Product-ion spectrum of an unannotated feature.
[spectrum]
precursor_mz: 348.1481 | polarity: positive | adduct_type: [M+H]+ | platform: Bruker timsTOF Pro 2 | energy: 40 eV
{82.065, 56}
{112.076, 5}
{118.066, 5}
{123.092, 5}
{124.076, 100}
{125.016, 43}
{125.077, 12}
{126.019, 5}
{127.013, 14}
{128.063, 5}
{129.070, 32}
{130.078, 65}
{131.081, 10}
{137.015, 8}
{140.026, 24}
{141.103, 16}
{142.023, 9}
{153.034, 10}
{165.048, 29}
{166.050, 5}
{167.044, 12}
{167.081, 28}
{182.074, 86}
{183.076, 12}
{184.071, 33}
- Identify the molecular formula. C18H22ClN3O2
- Which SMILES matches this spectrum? Cc1noc(C)c1CCNC(=O)NCC1(c2cccc(Cl)c2)CC1
